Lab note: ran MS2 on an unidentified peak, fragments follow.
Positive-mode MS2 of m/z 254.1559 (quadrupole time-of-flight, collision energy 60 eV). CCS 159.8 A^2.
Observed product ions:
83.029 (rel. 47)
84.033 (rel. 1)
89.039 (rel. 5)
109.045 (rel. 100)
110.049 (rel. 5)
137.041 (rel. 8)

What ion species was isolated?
[M+H]+
Monoisotopic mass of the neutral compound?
253.1478
Determine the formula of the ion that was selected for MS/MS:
C14H21FNO2+
Exercise: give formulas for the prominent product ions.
137.041 C8H6FO+; 109.045 C7H6F+; 89.039 C7H5+
Determine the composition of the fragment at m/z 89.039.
C7H5+
Which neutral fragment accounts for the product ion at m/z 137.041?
C6H15NO
Fingerprint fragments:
109.045 = fluorobenzyl
Which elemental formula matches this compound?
C14H20FNO2
Rings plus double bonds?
5
Please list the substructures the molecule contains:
amide; alcohol; benzene ring; aryl fluoride
Putative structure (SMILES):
Cc1cc(F)ccc1C(=O)NC(CO)CC(C)C
